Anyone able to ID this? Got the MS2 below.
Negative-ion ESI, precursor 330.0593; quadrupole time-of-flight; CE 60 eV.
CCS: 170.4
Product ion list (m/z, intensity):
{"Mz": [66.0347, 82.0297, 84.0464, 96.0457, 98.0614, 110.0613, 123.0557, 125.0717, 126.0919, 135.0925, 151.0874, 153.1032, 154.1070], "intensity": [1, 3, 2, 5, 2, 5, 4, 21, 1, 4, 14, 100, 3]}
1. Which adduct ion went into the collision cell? [M-H]-
2. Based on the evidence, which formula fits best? C12H17N3O4S2
3. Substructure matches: amide, sulfonamide, pyrrolidine, thiazole
4. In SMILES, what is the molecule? Cc1[nH]c(=O)sc1S(=O)(=O)N1CCCC1C(=O)NC1CC1
